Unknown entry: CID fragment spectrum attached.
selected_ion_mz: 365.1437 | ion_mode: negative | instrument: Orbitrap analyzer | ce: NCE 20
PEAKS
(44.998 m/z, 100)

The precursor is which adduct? [M+HCOO]-
Calc. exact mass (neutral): 320.1460
PRECURSOR_FORMULA: C14H20F3N4O4-
Label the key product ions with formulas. 44.998 CHO2-
Ion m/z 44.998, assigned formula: CHO2-
Which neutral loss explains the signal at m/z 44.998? C13H19F3N4O2
Molecular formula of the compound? C13H19F3N4O2
Determine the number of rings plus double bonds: 5
Can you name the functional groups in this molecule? carbamate, trifluoromethyl
Resolved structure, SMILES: CC(C)(C)OC(=O)NCc1nnc2n1CC(C(F)(F)F)CC2
